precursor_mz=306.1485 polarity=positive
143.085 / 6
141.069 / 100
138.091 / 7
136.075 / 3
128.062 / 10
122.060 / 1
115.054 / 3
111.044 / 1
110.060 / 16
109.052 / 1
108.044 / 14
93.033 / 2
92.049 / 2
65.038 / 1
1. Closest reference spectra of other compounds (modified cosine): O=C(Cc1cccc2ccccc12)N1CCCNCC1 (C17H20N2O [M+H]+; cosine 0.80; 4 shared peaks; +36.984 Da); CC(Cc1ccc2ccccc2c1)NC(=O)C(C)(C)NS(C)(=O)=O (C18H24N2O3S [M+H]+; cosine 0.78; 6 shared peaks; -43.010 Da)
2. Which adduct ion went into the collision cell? [M+H]+
3. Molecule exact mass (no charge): 305.1416
4. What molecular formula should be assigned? C20H19NO2
5. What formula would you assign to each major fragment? 143.085 C11H11+; 141.069 C11H9+; 138.091 C8H12NO+; 136.075 C8H10NO+; 128.062 C10H8+; 110.060 C6H8NO+; 108.044 C6H6NO+
6. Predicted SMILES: CCOc1ccc(NC(=O)Cc2cccc3ccccc23)cc1
7. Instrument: Orbitrap ID-X
8. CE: 60% (normalized)
